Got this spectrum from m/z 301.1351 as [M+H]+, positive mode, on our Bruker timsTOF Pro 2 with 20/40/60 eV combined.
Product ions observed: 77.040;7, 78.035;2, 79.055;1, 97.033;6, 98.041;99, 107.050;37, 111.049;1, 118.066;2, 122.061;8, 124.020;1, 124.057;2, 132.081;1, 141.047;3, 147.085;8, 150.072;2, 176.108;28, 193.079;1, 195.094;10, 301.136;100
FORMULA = C17H17FN2O2
SMILES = O=C(c1ccncc1F)N(Cc1ccc(O)cc1)CC1CC1
